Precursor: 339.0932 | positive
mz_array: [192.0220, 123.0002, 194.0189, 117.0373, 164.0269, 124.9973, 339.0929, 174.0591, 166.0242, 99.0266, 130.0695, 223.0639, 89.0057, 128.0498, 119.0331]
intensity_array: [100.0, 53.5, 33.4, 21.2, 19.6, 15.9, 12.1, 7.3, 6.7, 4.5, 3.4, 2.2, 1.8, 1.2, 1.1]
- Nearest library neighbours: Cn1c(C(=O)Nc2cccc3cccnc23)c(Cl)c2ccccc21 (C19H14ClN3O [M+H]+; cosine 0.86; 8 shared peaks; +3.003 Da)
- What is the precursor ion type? [M+H]+
- What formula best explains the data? C16H19ClN2O2S
- Candidate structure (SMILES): CN(C(=O)c1c(Cl)c2ccccc2n1C)C1CCS(=O)CC1
- Which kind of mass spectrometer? Bruker timsTOF Pro 2
- CE: stepped 20/40/60 eV
- CCS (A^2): 175.2
